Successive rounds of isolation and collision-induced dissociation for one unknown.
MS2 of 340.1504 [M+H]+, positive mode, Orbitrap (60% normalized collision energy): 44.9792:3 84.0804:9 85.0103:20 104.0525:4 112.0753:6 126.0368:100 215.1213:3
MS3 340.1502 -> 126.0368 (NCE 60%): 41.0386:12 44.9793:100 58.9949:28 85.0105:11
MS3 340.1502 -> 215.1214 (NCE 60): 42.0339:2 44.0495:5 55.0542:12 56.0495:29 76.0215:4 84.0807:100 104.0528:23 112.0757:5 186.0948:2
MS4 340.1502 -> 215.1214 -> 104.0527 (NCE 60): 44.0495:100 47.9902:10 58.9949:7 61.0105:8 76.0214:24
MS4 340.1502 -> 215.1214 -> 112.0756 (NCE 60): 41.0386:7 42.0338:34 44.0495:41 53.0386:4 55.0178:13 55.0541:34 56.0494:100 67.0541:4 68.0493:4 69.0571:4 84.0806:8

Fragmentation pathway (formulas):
C16H26N3OS2+ -(C10H18N2OS)-> C6H8NS+
C16H26N3OS2+ -(C6H7NS)-> C10H19N2OS+ -(C6H9NO)-> C4H10NS+
C16H26N3OS2+ -(C6H7NS)-> C10H19N2OS+ -(C4H9NS)-> C6H10NO+
Question: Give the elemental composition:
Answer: C16H25N3OS2
Question: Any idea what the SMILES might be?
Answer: Cc1nc(C)c(CN2CCCC(C(=O)N3CCSCC3)C2)s1
